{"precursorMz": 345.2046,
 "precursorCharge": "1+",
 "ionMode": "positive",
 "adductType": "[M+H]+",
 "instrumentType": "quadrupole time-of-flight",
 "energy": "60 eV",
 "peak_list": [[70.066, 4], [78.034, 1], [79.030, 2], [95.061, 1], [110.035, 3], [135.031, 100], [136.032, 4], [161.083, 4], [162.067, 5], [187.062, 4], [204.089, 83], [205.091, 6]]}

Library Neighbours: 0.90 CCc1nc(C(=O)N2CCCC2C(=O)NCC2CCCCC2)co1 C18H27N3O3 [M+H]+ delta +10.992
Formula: C17H24N6O2
Smiles: CC(C)(C)n1ncc2c(=O)[nH]c(N3CCCC3C(=O)NC3CC3)nc21
